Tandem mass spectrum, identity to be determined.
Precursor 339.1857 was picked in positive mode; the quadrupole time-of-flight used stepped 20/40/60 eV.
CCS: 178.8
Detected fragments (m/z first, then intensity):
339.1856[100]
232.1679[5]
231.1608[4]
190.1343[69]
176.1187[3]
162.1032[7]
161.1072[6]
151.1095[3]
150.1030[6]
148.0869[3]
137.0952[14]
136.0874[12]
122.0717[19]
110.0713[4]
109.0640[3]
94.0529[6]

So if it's [M+H]+, the molecule itself is 339.1857 - 1.0073 = 338.1784 Da.
Of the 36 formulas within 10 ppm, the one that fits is C16H26N4O2S (+2.3 ppm, RDBE 6).
Product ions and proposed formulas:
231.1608 C13H19N4+, loss of C3H8O2S
190.1343 C11H16N3+, loss of C5H11NO2S
162.1032 C9H12N3+, loss of C7H15NO2S
161.1072 C10H13N2+, loss of C6H14N2O2S
150.1030 C8H12N3+, loss of C8H15NO2S
136.0874 C7H10N3+, loss of C9H17NO2S
122.0717 C6H8N3+, loss of C10H19NO2S
110.0713 C5H8N3+, loss of C11H19NO2S
94.0529 C5H6N2+, loss of C11H21N2O2S
Fragment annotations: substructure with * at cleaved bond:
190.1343 *C1CCCN(c2cc(C)ncn2)CC1
110.0713 *N(*)c1cc(C)ncn1
94.0529 *c1cc(C)ncn1
Best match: Cc1cc(N2CCCC(N(C3CCC3)S(C)(=O)=O)CC2)ncn1 [C16H26N4O2S]
